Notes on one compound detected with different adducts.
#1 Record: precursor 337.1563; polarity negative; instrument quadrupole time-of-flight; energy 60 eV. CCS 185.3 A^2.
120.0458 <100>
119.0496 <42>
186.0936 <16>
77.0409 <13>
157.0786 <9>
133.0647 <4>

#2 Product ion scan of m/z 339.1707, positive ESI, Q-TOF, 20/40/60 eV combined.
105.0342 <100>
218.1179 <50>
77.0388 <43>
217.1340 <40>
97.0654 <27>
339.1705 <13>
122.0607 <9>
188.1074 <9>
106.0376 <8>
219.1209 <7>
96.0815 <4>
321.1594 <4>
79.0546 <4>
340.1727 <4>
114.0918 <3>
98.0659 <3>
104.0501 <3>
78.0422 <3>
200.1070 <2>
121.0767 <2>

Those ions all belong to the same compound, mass 338.1636 from 337.1563 as [M-H]-, 338.1634 from 339.1707 as [M+H]+.
- So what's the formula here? C20H22N2O3
- Give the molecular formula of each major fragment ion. from the [M+H]+ precursor, 218.1179 C13H16NO2+, 217.1340 C13H17N2O+, 105.0342 C7H5O+, 97.0654 C6H9O+, 77.0388 C6H5+
- What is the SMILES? O=C(NCC1(NC(=O)c2ccccc2)CCOCC1)c1ccccc1
